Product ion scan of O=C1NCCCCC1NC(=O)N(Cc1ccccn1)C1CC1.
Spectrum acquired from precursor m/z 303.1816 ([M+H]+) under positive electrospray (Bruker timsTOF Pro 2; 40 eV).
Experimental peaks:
peak_mz:
92.0500 93.0577 111.0923 117.0579 132.0814 149.1080 155.0822 175.0873
rel. int.:
1.000 0.418 0.069 0.107 0.247 0.909 0.268 0.169
